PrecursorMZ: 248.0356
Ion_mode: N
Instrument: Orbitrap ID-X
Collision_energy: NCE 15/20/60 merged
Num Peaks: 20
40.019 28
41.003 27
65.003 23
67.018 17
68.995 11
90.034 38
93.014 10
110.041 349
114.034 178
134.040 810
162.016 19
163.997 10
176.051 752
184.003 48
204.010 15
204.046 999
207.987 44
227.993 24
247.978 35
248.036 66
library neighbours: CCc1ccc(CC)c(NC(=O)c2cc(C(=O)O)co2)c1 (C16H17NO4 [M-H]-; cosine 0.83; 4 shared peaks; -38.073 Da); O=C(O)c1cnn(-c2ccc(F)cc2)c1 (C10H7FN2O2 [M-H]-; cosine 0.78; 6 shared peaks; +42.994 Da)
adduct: [M-H]-
neutral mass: 249.0437
candidate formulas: C7H8F5NO3 (+1.8 ppm), C12H8FNO4 (-3.5 ppm), C10H8ClN5O (+4.6 ppm), C5H13F2N3O2S2 (+4.6 ppm); 13 CHNOPSFCl formulas within 5 ppm
formula: C12H8FNO4
neutral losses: CO2 (carbon dioxide) to 204.046
smiles: O=C(O)c1coc(C(=O)Nc2cccc(F)c2)c1
